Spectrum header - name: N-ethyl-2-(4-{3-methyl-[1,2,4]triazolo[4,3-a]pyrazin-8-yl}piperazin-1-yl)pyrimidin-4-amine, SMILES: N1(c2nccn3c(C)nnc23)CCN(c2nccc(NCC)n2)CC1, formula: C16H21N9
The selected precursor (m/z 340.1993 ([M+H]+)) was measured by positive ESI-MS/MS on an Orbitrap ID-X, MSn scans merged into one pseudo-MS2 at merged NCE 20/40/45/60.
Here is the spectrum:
69.0446 17
81.0446 10
135.0664 18
137.0820 15
165.1134 100
176.0931 63
191.1290 23
340.1991 73
